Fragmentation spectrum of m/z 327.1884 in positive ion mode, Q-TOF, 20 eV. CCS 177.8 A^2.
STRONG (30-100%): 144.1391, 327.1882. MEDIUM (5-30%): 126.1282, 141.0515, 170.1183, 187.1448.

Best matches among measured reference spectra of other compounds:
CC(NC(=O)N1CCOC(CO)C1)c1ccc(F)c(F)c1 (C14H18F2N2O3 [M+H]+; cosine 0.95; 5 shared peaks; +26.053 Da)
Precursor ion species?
[M+H]+
Mass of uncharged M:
326.1806
Write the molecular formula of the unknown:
C17H24F2N2O2
Determine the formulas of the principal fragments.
187.1448 C9H19N2O2+, 170.1183 C9H16NO2+, 144.1391 C8H18NO+
RDBE:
6
Moieties:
alcohol, urea, benzene ring, piperidine, aryl fluoride
Structure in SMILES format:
CCC1(CO)CCN(C(=O)NC(C)c2ccc(F)cc2F)CC1
Title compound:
N-[(1R)-1-(2,4-difluorophenyl)ethyl]-4-ethyl-4-(hydroxymethyl)piperidine-1-carboxamide
